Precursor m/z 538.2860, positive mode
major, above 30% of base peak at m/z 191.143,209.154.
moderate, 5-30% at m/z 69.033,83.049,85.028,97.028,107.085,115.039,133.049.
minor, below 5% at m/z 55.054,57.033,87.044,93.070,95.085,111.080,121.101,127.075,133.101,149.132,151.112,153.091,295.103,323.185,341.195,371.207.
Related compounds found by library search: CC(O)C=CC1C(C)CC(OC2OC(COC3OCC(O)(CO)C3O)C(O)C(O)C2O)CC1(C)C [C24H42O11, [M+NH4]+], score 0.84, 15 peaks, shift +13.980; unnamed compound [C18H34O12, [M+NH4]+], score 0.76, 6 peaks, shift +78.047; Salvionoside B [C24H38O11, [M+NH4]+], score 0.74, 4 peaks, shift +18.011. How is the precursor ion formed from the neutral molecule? [M+NH4]+. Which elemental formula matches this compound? C24H40O12. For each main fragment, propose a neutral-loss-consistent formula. 209.154 C13H21O2+, 191.143 C13H19O+, 133.049 C5H9O4+, 115.039 C5H7O3+, 107.085 C8H11+, 85.028 C4H5O2+, 83.049 C5H7O+, 69.033 C4H5O+. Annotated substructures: ketone, alcohol, glycoside. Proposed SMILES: CC(C=CC1(O)C(C)CC(=O)CC1(C)C)OC1OC(COC2OCC(O)C(O)C2O)C(O)C(O)C1O. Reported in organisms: Alangium platanifolium. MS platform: Orbitrap ID-X. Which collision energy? merged NCE 15/20/60.
